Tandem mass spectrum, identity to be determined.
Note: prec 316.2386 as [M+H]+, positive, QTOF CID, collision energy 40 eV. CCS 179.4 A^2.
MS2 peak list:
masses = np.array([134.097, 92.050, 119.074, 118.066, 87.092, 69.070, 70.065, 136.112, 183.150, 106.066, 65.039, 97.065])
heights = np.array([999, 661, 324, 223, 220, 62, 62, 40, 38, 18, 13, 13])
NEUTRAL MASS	315.2311
PRECURSOR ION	C19H30N3O+
FRAGMENTS	134.097 C9H12N+, 119.074 C8H9N+, 118.066 C8H8N+, 92.050 C6H6N+, 87.092 C4H11N2+
DIAGNOSTIC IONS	70.065 = pyrrolinium (proline/pyrrolidine immonium)
FORMULA	C19H29N3O
RDBE	7
GROUPS	amide, secondary amine, pyridine, pyrrolidine
SMILES	CCCC(NC1CCN(C(=O)C2CCCC2)C1)c1cccnc1
